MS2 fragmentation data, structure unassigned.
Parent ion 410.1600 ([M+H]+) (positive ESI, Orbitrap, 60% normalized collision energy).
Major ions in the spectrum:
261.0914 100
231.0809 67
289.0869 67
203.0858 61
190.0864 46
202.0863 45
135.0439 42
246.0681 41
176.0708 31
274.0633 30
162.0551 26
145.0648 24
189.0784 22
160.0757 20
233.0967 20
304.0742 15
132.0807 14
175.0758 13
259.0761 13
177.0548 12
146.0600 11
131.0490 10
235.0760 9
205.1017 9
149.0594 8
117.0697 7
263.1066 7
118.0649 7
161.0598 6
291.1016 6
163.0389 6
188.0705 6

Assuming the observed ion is [M+H]+, M is 410.1600 - 1.0073 = 409.1527 Da.
Only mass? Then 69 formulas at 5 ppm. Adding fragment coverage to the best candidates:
C23H23NO6 +0.5 ppm, 100%
C16H23N7O4S -1.2 ppm, 90%
C13H21F2N7O6 +1.4 ppm, 93%
C24H19N5O2 -2.8 ppm, 86%
Record: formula C23H23NO6; mass accuracy +0.5 ppm; RDBE 13; chosen by fragment support.
Major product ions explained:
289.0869 C19H13O3+, loss of C4H11NO3
261.0914 C18H13O2+, loss of C5H11NO4
246.0681 C17H10O2+, loss of C6H14NO4
202.0863 C12H12NO2+, loss of C11H12O4
190.0864 C11H12NO2+, loss of C12H12O4
176.0708 C10H10NO2+, loss of C13H14O4
162.0551 C9H8NO2+, loss of C14H16O4
145.0648 C10H9O+, loss of C13H15NO5
135.0439 C8H7O2+, loss of C15H17NO4; methylenedioxybenzyl or methoxybenzoyl
Substructure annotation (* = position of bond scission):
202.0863 *C1N(C)Cc2c(ccc3c2OCO3)C1(*)C
162.0551 *c1ccc2c(c1CN(*)C)OCO2
What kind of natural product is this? Alkaloids > Tyrosine alkaloids
Identity: Acetylcorynoline, C23H23NO6, structure CC(=O)OC1Cc2cc3c(cc2C2N(C)Cc4c(ccc5c4OCO5)C12C)OCO3.
